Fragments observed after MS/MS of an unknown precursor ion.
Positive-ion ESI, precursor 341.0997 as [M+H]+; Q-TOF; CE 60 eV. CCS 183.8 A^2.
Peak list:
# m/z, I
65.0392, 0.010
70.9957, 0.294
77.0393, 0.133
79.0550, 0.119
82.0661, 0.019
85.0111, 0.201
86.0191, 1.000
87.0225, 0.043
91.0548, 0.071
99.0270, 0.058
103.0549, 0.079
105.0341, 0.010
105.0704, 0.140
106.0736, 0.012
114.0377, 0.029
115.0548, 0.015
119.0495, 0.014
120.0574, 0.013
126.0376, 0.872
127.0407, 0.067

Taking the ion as [M+H]+, the neutral mass is 341.0997 - 1.0073 = 340.0924 Da.
For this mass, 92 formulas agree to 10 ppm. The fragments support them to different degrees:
C15H18ClFN4S -0.1 ppm, 100%
C10H15F3N6O2S -1.5 ppm, 100%
C15H20N2O3S2 +2.6 ppm, 100%
Coverage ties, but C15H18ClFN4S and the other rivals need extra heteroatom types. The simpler C15H20N2O3S2 is right (+2.6 ppm; RDBE 7).
Subformula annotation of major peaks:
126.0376 C6H8NS+, loss of C9H13NO3S
105.0704 C8H9+, loss of C7H12N2O3S2
103.0549 C8H7+, loss of C7H14N2O3S2
91.0548 C7H7+, loss of C8H14N2O3S2
77.0393 C6H5+, loss of C9H16N2O3S2; phenyl
Substructure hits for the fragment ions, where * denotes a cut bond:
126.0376 *Cc1nc(C)c(C)s1
105.0704 *c1cc(C)c(*)c(C)c1
103.0549 *c1cc(C)c(*)c(C)c1
Answer: C15H20N2O3S2, COc1c(C)cc(S(=O)(=O)NCc2nc(C)c(C)s2)cc1C
